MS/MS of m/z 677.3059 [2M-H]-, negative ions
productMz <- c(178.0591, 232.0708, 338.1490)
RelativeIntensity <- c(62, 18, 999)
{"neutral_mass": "339.1558", "formula": "C17H20F3N3O", "groups": "amide, benzene ring, pyrazole, trifluoromethyl", "smiles": "Cc1ccc(CC(C)C(=O)Nc2c(C)c(C(F)(F)F)nn2C)cc1", "instrument": "Bruker timsTOF Pro 2", "collision_energy": "60 eV", "ccs": "244.9"}
